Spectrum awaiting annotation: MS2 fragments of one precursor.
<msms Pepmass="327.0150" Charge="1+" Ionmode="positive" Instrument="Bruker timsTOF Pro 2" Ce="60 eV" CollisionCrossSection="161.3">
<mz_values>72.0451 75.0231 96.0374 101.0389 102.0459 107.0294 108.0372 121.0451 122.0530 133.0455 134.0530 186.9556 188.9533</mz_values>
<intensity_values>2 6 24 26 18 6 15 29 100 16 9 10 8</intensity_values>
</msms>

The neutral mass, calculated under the [M+H]+ assumption, is 327.0150 - 1.0073 = 326.0077 Da.
Elemental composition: C13H12BrFN2O2, +3.4 ppm, RDBE 8.
Fragment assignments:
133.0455 C9H6F+, loss of C4H7BrN2O2
122.0530 C8H7F+, loss of C5H6BrN2O2
121.0451 C8H6F+, loss of C5H7BrN2O2
108.0372 C7H5F+, loss of C6H8BrN2O2
102.0459 C8H6+, loss of C5H7BrFN2O2
101.0389 C8H5+, loss of C5H8BrFN2O2
96.0374 C6H5F+, loss of C7H8BrN2O2
Possible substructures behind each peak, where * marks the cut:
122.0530 *CCc1cc(F)ccc1*
121.0451 *CCc1cc(F)ccc1*
108.0372 *Cc1cc(F)ccc1*
96.0374 *c1ccc(F)cc1*
Structure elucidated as Cc1oncc1NC(=O)CCc1cc(F)ccc1Br; its formula is C13H12BrFN2O2.
